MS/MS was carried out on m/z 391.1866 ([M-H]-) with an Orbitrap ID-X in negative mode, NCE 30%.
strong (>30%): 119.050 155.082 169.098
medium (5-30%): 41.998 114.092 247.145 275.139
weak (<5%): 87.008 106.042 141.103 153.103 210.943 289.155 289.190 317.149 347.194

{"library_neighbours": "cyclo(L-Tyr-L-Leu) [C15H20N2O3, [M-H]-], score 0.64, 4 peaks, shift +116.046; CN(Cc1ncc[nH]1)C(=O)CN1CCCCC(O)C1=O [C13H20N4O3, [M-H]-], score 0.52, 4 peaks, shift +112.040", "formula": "C20H28N2O6", "fragments": "275.139 C15H19N2O3-; 247.145 C14H19N2O2-; 169.098 C8H13N2O2-; 155.082 C7H11N2O2-; 119.050 C8H7O-; 114.092 C6H12NO-; 87.008 C3H3O3-; 41.998 CNO-", "diagnostic_ions": "41.998 = cyanate", "smiles": "CCOC(=O)C1OC1C(=O)NC(CC(C)C)C(=O)NCCc1ccc(O)cc1", "name": "JPM-OEt"}
